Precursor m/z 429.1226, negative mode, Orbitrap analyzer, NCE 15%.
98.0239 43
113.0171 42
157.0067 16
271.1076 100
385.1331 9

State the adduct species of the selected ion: [M-H]-. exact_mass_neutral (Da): 430.1311. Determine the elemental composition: C20H22N4O5S. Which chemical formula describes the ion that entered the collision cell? C20H21N4O5S-. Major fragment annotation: 385.1331 C19H21N4O3S-, 113.0171 C4H5N2S-, 98.0239 C4H4NO2-. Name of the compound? EiM08-26631. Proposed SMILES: COc1ccc2[nH]cc(CCNC(=O)c3sc(NC(=O)CCC(=O)O)nc3C)c2c1.
